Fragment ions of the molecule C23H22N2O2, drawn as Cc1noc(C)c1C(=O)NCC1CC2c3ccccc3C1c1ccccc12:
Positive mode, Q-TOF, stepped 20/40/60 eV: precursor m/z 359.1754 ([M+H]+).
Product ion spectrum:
peak_mz = np.array([124.040, 178.078, 359.176, 82.029, 219.117, 191.086, 91.055, 181.098])
y = np.array([100, 78, 74, 42, 16, 14, 13, 12])
